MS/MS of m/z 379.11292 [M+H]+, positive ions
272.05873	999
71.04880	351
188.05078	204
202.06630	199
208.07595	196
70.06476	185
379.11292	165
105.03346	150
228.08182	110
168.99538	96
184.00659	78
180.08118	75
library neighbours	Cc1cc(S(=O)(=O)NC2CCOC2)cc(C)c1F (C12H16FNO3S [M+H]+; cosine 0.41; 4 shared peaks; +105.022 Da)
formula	C18H19FN2O4S
fragments	228.08182 C14H11FNO+, 208.07595 C14H10NO+, 184.00659 C7H6NO3S+, 180.08118 C13H10N+, 168.99538 C7H5O3S+, 105.03346 C7H5O+, 71.04880 C4H7O+, 70.06476 C4H8N+
smiles	Cc1cc(NC(=O)c2cccc(S(=O)(=O)NC3CCOC3)c2)ccc1F
instrument	Orbitrap ID-X
collision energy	NCE 20/30/60 merged
